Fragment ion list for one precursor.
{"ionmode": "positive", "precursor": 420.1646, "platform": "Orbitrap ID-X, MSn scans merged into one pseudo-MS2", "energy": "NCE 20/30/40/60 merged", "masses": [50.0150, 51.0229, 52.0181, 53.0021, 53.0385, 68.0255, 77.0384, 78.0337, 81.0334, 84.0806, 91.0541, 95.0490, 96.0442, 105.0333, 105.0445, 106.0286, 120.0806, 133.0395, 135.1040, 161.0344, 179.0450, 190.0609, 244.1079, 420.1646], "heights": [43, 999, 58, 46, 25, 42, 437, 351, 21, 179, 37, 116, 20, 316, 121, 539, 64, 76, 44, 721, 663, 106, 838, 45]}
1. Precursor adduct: [M+H]+
2. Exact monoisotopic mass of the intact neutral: 419.1569
3. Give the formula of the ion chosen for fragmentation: C20H21F3N5O2+
4. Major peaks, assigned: 244.1079 C13H14N3O2+; 190.0609 C9H8N3O2+; 161.0344 C8H5N2O2+; 105.0445 C6H5N2+; 95.0490 C6H7O+; 84.0806 C5H10N+; 78.0337 C5H4N+; 51.0229 C4H3+
5. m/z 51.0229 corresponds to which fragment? C4H3+
6. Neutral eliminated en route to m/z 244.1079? C7H7F3N2
7. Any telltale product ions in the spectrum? 84.0806 = tetrahydropyridinium (piperidine type)
8. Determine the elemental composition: C20H20F3N5O2
9. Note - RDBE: 12
10. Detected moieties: amide; pyridine; piperidine; furan; pyrazole; trifluoromethyl
11. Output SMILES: FC(F)(F)c1cccnc1N(C)C1CCCN(C(=O)c2cc(-c3ccco3)[nH]n2)C1
